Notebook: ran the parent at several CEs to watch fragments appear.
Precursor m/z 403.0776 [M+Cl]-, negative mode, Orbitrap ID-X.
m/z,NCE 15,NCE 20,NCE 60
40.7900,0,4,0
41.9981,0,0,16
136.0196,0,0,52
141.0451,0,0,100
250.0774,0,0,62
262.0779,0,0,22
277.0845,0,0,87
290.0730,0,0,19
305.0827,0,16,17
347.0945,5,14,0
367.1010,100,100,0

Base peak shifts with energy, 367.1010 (C19H13F2N4O2-) first, then 141.0451 (C9H5N2-) at the top of the ramp.
fragments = 367.1010 C19H13F2N4O2-; 347.0945 C19H12FN4O2-; 141.0451 C9H5N2-; 136.0196 C10H2N-; 41.9981 CNO-
formula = C19H14F2N4O2
smiles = Cc1nnc(-c2cc3ccccc3n2CC(=O)Nc2ccc(F)cc2F)o1
